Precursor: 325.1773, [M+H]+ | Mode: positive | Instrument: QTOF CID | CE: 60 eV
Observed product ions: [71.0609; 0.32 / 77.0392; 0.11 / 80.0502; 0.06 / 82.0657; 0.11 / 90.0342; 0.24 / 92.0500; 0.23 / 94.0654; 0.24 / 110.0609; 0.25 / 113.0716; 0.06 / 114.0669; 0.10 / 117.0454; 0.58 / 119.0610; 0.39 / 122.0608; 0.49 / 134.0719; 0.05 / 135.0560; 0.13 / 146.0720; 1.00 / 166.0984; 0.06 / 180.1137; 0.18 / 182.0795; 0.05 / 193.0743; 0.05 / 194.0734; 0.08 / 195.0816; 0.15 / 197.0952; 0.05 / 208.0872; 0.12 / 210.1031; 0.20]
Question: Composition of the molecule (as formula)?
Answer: C17H20N6O
Question: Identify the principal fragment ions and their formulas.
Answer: 146.0720 C8H8N3+; 119.0610 C7H7N2+; 117.0454 C7H5N2+; 94.0654 C6H8N+; 90.0342 C6H4N+
Question: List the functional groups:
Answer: nitrile; pyridine; pyrrolidine; pyrimidine
Question: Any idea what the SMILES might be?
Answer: Cc1ccnc(N2CCC(c3cc(O)nc(N(C)C)n3)C2)c1C#N
Question: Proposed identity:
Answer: 2-{3-[2-(dimethylamino)-6-hydroxypyrimidin-4-yl]pyrrolidin-1-yl}-4-methylpyridine-3-carbonitrile
